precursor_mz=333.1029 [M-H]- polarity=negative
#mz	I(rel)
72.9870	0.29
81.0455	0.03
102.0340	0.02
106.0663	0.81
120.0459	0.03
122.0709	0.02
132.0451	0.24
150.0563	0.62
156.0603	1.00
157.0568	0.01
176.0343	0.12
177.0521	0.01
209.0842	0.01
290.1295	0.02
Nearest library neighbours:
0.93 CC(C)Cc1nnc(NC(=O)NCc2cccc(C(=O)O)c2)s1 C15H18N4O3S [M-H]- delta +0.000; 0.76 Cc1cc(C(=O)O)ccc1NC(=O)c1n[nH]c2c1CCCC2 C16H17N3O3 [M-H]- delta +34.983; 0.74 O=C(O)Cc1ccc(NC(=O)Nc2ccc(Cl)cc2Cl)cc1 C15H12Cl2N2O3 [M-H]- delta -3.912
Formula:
C15H18N4O3S
Top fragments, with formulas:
156.0603 C6H10N3S-; 150.0563 C8H8NO2-; 106.0663 C7H8N-
In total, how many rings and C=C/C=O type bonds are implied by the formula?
9
Groups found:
carboxylic acid; urea; benzene ring
Annotation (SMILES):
CC(C)(C)c1nnc(NC(=O)NCc2cccc(C(=O)O)c2)s1
Instrument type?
Bruker timsTOF Pro 2
Collision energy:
40 eV
CCS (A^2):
177.9
